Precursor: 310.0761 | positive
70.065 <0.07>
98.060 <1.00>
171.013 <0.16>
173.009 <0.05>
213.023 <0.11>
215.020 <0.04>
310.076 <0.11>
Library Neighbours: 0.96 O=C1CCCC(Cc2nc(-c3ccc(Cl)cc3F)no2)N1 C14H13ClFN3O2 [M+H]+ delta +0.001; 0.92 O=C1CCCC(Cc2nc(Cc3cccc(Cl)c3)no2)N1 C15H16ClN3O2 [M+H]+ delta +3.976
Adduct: [M+H]+
Neutral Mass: 309.0680
Formula: C14H13ClFN3O2
Precursor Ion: C14H14ClFN3O2+
Fragments: 213.023 C9H7ClFN2O+, 171.013 C7H5ClFN2+, 98.060 C5H8NO+, 70.065 C4H8N+
Rdbe: 9
Name: 6-{[3-(3-chloro-2-fluorophenyl)-1,2,4-oxadiazol-5-yl]methyl}piperidin-2-one
Smiles: O=C1CCCC(Cc2nc(-c3cccc(Cl)c3F)no2)N1
Instrument: Bruker timsTOF Pro 2
Collision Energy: 20/40/60 eV combined
Ccs: 168.4
